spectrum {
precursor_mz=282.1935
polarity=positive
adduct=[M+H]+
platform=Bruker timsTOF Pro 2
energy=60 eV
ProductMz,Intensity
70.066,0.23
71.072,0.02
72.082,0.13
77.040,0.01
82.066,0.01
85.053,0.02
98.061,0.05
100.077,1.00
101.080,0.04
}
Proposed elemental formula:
C13H23N5O2
Which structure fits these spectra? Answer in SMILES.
COC1CCCC1C1COCCN1Cc1nnnn1C
Identified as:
3-(2-methoxycyclopentyl)-4-[(1-methyl-1H-1,2,3,4-tetrazol-5-yl)methyl]morpholine
